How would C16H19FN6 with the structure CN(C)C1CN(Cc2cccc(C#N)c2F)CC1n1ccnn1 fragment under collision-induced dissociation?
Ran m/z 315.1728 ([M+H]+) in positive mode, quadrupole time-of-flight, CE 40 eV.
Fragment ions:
big peaks [> 30 %] at m/z 134.0405.
mid-size peaks [5–30 %] at m/z 81.0454; 83.0612; 84.0815; 96.0688; 97.0769; 201.0831.
